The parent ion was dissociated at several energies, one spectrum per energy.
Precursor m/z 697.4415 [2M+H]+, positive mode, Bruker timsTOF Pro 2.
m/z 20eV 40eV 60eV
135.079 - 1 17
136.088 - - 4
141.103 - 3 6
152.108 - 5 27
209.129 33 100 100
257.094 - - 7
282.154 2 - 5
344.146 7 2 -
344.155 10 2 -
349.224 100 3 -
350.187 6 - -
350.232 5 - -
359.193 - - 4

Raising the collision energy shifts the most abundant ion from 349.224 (C18H29N4O3+) to 209.129 (C11H17N2O2+).
{"fragments": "349.224 C18H29N4O3+; 209.129 C11H17N2O2+; 152.108 C9H14NO+; 135.079 C9H11O+", "formula": "C18H28N4O3", "smiles": "COc1ccccc1CCNC(=O)CNC(=O)NC1CCC(N)CC1"}
